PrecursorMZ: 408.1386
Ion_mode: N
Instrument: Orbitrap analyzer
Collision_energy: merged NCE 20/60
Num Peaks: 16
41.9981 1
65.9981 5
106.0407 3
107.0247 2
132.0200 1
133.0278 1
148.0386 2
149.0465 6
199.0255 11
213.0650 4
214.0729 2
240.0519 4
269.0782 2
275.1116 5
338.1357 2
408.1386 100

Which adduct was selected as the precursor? [M-H]-
What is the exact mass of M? 409.1474
Note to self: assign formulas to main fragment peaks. 240.0519 C11H6N5O2-; 106.0407 C5H4N3-
Seeing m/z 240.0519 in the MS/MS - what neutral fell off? C6H11F3N2
Composition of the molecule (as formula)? C17H18F3N7O2
Substructure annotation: amide, tertiary amine, piperazine, pyrazole, trifluoromethyl
2D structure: Cc1c(C(=O)N2CCN(CC(F)(F)F)CC2)cnn1-c1nn2cccc2c(=O)[nH]1
